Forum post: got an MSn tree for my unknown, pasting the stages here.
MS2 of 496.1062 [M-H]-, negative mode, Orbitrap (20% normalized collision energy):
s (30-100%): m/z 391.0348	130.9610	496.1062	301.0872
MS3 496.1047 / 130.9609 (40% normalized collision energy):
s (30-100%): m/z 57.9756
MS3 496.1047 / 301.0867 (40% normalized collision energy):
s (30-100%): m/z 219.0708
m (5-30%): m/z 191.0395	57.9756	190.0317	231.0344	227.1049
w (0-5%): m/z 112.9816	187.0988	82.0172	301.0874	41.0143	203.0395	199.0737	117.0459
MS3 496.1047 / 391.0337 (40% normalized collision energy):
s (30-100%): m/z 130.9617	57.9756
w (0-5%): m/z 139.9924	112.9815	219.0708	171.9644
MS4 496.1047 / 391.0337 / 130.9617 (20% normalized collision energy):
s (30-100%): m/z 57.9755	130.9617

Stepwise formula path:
C22H22N7OS3-, minus C20H21N4OS gives C2HN3S2-
C22H22N7OS3-, minus C8H9 gives C14H13N7OS3-, minus C12H12N4OS gives C2HN3S2-
{"formula": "C22H23N7OS3", "smiles": "CCn1c(SCC(=O)Nc2nnc(SCc3cccc(C)c3)s2)nnc1-c1ccc(N)cc1"}
